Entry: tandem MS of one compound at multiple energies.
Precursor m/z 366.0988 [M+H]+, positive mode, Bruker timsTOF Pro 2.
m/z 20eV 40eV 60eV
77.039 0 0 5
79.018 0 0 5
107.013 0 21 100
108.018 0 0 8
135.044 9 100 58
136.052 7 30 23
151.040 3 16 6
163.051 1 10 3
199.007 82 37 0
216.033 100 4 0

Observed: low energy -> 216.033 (C8H10NO4S+) base peak; high energy -> 107.013 (C6H3O2+) base peak.
1. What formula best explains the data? C15H18F3NO4S
2. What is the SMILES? O=S(=O)(NC1CCC(C(F)(F)F)CC1)c1ccc2c(c1)OCCO2
